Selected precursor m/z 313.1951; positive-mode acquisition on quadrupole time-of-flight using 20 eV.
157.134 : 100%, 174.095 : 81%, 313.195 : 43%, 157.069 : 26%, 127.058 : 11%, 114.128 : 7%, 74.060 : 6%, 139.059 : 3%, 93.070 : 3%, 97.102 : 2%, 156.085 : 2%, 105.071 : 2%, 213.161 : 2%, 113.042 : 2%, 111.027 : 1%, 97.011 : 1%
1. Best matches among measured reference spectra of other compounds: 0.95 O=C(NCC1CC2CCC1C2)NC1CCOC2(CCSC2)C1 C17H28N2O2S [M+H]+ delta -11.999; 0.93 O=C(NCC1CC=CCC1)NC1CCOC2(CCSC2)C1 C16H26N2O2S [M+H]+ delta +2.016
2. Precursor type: [M+H]+
3. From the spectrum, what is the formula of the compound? C16H28N2O2S
4. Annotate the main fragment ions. 174.095 C8H16NOS+, 157.134 C8H17N2O+, 157.069 C8H13OS+, 139.059 C8H11S+, 127.058 C7H11S+, 114.128 C7H16N+, 74.060 C3H8NO+
5. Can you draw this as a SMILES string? CCC1(CNC(=O)NC2CCOC3(CCSC3)C2)CCC1
